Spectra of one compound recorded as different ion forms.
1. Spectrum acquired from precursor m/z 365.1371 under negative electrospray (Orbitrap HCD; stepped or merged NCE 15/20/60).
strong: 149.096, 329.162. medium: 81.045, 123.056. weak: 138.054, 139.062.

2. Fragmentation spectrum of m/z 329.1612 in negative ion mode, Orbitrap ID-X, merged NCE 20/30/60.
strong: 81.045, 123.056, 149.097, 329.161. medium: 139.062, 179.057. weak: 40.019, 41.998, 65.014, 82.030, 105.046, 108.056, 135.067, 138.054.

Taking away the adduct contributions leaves 330.1677 from 365.1371 as [M+Cl]-; 330.1685 from 329.1612 as [M-H]-.
Q: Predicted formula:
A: C17H22N4O3
Q: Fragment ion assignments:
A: from the [M-H]- precursor, 179.057 C7H7N4O2-, 149.097 C10H13O-, 139.062 C5H7N4O-, 138.054 C5H6N4O-, 81.045 C4H5N2-
Q: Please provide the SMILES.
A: Cc1ccc(C(C)C)c(OCC(=O)NNC(=O)c2cc(C)[nH]n2)c1
